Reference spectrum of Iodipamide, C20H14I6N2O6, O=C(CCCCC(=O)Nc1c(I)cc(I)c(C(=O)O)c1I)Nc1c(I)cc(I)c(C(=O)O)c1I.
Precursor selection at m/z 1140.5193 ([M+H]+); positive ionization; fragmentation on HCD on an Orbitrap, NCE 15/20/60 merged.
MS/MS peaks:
major (over 30%): 83.0488 [C5H7O+] 111.0437 [C6H7O2+] 154.0649 155.0725 | moderate (5 to 30%): 199.0632 233.9404
